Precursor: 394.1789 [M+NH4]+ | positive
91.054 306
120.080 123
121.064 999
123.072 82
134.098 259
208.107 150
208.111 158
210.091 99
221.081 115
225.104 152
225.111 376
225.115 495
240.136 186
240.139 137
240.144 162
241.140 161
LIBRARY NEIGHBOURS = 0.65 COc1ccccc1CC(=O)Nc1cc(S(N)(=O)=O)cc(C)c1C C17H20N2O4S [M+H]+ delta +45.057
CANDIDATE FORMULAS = C19H24N2O4S (-1.6 ppm), C13H30Cl2N4O2S (-4.2 ppm), C14H21F5N2O4 (+7.8 ppm); 110 CHNOPSFCl formulas within 10 ppm
FORMULA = C19H24N2O4S
FRAGMENTS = 134.098 C9H12N+, 121.064 C8H9O+, 91.054 C7H7+
SMILES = COc1ccccc1CC(=O)Nc1cc(S(=O)(=O)N(C)C)cc(C)c1C
INSTRUMENT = Bruker timsTOF Pro 2
COLLISION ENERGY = 40 eV
CCS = 282.0
